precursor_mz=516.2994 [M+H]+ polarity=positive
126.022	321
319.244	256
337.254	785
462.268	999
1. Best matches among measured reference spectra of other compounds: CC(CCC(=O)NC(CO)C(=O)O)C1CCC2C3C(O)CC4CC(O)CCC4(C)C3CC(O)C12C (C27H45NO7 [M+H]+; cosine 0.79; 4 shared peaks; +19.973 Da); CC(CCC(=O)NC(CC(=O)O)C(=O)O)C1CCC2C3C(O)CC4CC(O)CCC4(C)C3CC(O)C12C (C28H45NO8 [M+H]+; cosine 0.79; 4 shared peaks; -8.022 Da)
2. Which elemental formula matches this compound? C26H45NO7S
3. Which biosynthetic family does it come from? Terpenoids > Steroids
4. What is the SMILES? CC(CCC(=O)NCCS(=O)(=O)O)C1CCC2C3C(O)CC4CC(O)CCC4(C)C3CC(O)C12C
5. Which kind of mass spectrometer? Orbitrap ID-X
6. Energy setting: 20% (normalized)
